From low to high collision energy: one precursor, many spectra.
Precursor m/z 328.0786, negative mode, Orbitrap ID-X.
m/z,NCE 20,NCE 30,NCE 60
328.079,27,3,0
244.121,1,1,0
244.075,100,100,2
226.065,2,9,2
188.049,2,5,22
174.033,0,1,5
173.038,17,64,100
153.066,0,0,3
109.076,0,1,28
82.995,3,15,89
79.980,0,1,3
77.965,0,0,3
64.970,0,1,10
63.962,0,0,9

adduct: [M-H]-
fragments: 244.075 C9H14N3O3S-, 82.995 C4H3S-, 64.970 HO2S-
formula: C13H19N3O3S2
smiles: c1(C)c(S(=O)(=O)NCC(C)(O)c2cccs2)c(C)nn1C
